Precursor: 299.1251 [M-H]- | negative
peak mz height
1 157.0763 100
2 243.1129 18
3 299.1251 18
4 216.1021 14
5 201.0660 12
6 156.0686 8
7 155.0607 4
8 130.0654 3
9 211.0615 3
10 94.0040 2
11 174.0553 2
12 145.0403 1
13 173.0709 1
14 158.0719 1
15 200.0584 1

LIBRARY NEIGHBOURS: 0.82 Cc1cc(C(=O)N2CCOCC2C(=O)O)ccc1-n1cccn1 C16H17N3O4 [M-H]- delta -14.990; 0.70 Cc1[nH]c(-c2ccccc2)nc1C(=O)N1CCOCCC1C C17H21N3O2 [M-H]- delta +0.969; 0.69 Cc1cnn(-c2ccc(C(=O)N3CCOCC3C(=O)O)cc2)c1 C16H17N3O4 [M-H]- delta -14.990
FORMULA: C14H16N6O2
PRECURSOR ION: C14H15N6O2-
SMILES: CC1=C(C(=O)OC(C)C)C(c2cccnc2)n2nnnc2N1
INSTRUMENT: Orbitrap ID-X
COLLISION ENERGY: 30% (normalized)
